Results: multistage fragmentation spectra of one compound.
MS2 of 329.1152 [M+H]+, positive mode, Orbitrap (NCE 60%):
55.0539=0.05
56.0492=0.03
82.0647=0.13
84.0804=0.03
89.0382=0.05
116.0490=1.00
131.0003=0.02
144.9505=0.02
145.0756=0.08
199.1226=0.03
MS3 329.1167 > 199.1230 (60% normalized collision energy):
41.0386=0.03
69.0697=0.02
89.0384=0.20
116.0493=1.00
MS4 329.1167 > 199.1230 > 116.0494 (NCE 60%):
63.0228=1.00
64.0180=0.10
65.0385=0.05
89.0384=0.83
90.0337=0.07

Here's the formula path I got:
C17H18ClN4O+ -(C4H3ClN2O)-> C13H15N2+ -(C5H9N)-> C8H6N+
So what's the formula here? C17H17ClN4O
SMILES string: c1c(C#N)cccc1CN1CCC(Oc2ncc(Cl)cn2)CC1
